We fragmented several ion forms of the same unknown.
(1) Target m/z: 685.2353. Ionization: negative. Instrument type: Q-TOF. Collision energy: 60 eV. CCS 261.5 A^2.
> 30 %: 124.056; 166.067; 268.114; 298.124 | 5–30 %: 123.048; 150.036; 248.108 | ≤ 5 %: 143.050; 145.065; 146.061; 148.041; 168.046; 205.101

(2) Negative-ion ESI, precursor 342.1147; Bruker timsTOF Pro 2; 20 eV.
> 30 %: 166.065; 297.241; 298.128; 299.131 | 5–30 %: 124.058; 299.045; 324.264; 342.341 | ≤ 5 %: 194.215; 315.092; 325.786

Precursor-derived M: 343.1213 from 685.2353 as [2M-H]-, 343.1220 from 342.1147 as [M-H]-.
1. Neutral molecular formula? C19H18FNO4
2. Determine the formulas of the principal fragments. from the [M-H]- precursor, 298.128 C18H17FNO2-; 124.058 C7H7FN-
3. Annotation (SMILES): O=C(O)Cc1ccc(NC(=O)CC2OCCc3ccccc32)cc1F
